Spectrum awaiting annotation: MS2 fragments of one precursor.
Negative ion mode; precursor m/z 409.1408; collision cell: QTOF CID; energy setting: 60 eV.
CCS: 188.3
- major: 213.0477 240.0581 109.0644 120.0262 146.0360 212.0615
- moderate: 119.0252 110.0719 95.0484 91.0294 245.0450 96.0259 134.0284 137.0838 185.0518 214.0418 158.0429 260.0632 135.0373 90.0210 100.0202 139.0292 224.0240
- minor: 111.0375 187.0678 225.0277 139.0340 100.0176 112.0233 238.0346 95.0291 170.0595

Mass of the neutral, [M-H]- basis: 409.1408 + 1.0073 = 410.1481 Da
formula_candidates=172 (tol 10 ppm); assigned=C18H18F4N6O; error=+0.6 ppm; rdbe=11
Reading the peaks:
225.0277 C10H4F3N2O-, loss of C8H13FN4
213.0477 C12H6FN2O-, loss of C6H11F3N4
212.0615 C12H7FN3-, loss of C6H10F3N3O
187.0678 C11H8FN2-, loss of C7H9F3N4O
185.0518 C11H6FN2-, loss of C7H11F3N4O
137.0838 C6H9N4-, loss of C12H8F4N2O
110.0719 C5H8N3-, loss of C13H9F4N3O
95.0291 C6H4F-, loss of C12H13F3N6O
91.0294 C5H3N2-, loss of C13H14F4N4O
The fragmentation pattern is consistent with CCc1nc(CN2CCC(c3nc(-c4cccc(F)c4)no3)(C(F)(F)F)C2)n[nH]1, formula C18H18F4N6O.
